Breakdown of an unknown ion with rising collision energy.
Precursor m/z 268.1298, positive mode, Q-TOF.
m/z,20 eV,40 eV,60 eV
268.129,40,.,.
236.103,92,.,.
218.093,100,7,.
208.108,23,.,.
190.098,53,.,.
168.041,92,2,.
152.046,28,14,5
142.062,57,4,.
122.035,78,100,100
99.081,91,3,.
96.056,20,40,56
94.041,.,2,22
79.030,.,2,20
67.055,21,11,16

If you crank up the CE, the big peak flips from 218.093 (C11H12N3O2+) to 122.035 (C5H4N3O+).
adduct	[M+H]+
formula	C12H17N3O4
smiles	COC(C(=O)Nc1ccn(CC(=O)O)n1)C1CCC1
name	2-[3-(2-cyclobutyl-2-methoxyacetamido)-1H-pyrazol-1-yl]acetic acid
